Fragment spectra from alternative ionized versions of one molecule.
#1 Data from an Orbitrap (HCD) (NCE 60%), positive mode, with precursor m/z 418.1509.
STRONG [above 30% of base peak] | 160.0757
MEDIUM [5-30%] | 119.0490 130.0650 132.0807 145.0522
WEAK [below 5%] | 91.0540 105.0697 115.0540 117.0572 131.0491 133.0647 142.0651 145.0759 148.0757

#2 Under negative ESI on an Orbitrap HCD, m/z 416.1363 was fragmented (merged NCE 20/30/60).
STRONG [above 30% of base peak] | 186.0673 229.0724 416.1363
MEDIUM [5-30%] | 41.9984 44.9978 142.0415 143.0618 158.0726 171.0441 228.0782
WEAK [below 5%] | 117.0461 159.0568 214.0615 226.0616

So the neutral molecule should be 417.1436 from 418.1509 as [M+H]+; 417.1436 from 416.1363 as [M-H]-.
Write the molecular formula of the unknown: C22H19N5O4
Identify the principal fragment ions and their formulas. from the [M-H]- precursor, 228.0782 C12H10N3O2-, 186.0673 C10H8N3O-, 158.0726 C9H8N3-, 143.0618 C9H7N2-, 142.0415 C8H4N3-
Can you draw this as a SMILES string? CC1(c2cccc(-c3noc(CN4CCc5ccccc5C4=O)n3)c2)NC(=O)NC1=O
